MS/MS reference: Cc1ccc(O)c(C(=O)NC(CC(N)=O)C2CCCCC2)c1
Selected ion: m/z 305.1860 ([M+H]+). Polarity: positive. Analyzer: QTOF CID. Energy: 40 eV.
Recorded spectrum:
(77.0386) 33 [C6H5+]
(95.0860) 161 [C7H11+]
(107.0495) 86 [C7H7O+]
(112.1126) 700 [C7H14N+]
(135.0445) 999 [C8H7O2+]
(137.0965) 36 [C9H13O+]
(152.0713) 58 [C8H10NO2+]
(154.1223) 51 [C9H16NO+]
